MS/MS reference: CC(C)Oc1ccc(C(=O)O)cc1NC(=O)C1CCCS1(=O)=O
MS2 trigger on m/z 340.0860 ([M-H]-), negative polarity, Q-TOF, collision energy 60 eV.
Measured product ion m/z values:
90.986 100 <C2H3O2S->; 134.025 34 <C7H4NO2->; 133.017 31 <C7H3NO2->; 108.046 10 <C6H6NO->; 63.962 9 <O2S->; 106.029 6 <C6H4NO->; 107.038 5 <C6H5NO->; 78.035 5 <C5H4N->; 151.027 3; 64.970 3 <HO2S->; 119.017 2 <C4H7O2S->
